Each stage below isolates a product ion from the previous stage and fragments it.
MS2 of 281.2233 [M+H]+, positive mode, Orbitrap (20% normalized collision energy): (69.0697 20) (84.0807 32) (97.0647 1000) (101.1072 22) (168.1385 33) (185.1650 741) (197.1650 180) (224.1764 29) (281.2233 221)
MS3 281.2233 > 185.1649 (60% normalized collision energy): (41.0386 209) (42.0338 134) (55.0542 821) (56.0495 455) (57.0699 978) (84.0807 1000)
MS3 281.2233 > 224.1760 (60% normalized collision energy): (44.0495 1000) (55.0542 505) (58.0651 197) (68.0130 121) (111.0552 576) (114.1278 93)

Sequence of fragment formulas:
C16H29N2O2+ -(C6H8O)-> C10H21N2O+
FORMULA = C16H28N2O2
SMILES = CC(C)CC(=O)N1CCC(NC(=O)C2CC2(C)C)CC1
